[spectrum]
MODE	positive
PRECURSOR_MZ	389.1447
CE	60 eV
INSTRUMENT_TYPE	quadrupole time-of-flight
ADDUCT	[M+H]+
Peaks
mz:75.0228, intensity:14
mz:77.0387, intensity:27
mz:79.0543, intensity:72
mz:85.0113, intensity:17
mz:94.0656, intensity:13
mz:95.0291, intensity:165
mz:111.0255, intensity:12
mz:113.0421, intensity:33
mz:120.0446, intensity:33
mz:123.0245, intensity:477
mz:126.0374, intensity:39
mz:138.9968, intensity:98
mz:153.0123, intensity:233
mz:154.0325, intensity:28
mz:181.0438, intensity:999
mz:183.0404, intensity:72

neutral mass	388.1369
precursor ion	C19H22FN4O2S+
fragments	153.0123 C6H5N2OS+, 126.0374 C6H8NS+, 123.0245 C7H4FO+, 120.0446 C7H6NO+, 95.0291 C6H4F+, 79.0543 C6H7+
diagnostic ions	77.0387 = phenyl
formula	C19H21FN4O2S
rdbe	11
groups	amide, urea, benzene ring, piperazine, thiazole, aryl fluoride
smiles	O=C(Nc1nc2c(s1)CCCC2)N1CCN(C(=O)c2ccc(F)cc2)CC1
name	4-(4-fluorobenzoyl)-N-(4,5,6,7-tetrahydro-1,3-benzothiazol-2-yl)piperazine-1-carboxamide
